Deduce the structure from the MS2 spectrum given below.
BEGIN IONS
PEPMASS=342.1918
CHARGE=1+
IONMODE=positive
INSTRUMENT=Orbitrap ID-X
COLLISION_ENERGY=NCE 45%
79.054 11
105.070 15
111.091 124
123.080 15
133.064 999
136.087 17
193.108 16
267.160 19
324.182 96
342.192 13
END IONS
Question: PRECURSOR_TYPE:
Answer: [M+H]+
Question: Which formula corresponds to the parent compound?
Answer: C18H23N5O2
Question: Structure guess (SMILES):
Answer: O=C(NCc1nc(OC)nc(N2CCCC2)n1)c1ccc(CC)cc1
